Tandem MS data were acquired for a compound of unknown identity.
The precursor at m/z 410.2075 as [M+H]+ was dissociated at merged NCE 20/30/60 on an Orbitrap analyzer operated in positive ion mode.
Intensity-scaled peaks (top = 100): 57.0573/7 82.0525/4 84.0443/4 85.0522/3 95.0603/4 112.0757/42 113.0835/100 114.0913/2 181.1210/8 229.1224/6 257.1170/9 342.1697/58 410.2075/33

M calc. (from [M+H]+): 410.2075 - 1.0073 = 409.2002 Da
Only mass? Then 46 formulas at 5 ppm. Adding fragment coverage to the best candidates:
C23H27N3O4 +0.2 ppm, 100%
C13H25F2N9O4 +1.1 ppm, 100%
C18H28ClN7O2 +2.3 ppm, 100%
Rather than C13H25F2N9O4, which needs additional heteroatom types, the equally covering C23H27N3O4 is selected (+0.2 ppm, RDBE 12).
Which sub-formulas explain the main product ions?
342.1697 C20H24NO4+, loss of C3H4N2
257.1170 C16H17O3+, loss of C7H11N3O
229.1224 C15H17O2+, loss of C8H11N3O2
181.1210 C9H15N3O+, loss of C14H13O3
113.0835 C6H11NO+, loss of C17H17N2O3
112.0757 C6H10NO+, loss of C17H18N2O3
95.0603 C5H7N2+, loss of C18H21NO4
84.0443 C4H6NO+, loss of C19H22N2O3
57.0573 C3H7N+, loss of C20H21N2O4
Substructure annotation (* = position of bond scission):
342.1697 *CCCNC(=O)C(C)Oc1ccc2c3c(c(=O)oc2c1C)CCCC3
257.1170 *C(C)Oc1ccc2c3c(c(=O)oc2c1C)CCCC3
181.1210 *C(C)C(=O)NCCCn1ccnc1
113.0835 *CCCNC(=O)C(*)C
Correct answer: n1(CCCNC(=O)C(C)Oc2ccc3c4c(c(=O)oc3c2C)CCCC4)ccnc1 with formula C23H27N3O4
